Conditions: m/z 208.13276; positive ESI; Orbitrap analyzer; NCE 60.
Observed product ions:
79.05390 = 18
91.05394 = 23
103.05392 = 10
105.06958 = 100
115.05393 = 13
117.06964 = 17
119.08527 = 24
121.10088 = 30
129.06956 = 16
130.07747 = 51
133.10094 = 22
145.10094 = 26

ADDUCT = [M+H]+
FORMULA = C12H17NO2
NAME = 2-Amino-3-(2,4,6-trimethylphenyl)propanoic acid
SMILES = Cc1cc(C)c(CC(N)C(=O)O)c(C)c1
REPORTED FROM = Mus musculus
